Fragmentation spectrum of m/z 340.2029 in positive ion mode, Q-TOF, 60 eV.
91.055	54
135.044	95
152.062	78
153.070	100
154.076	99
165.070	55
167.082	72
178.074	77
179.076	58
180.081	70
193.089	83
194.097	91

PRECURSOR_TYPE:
[M+H]+
What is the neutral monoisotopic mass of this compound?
339.1947
Formulas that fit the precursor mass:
C13H25N9S (+0.8 ppm), C19H30ClNO2 (-2.6 ppm), C20H25N3O2 (+2.8 ppm), C12H30ClN7S (-4.6 ppm); 29 CHNOPSFCl formulas within 10 ppm
Identify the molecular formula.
C20H25N3O2
Interpreted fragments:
194.097 C14H12N+; 193.089 C14H11N+; 180.081 C13H10N+; 165.070 C13H9+; 135.044 C8H7O2+; 91.055 C7H7+
What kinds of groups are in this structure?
carboxylic acid; tertiary amine; aniline nitrogen; benzene ring; piperazine
Compound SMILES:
CN1CCN(Cc2cccc(NCc3cccc(C(=O)O)c3)c2)CC1
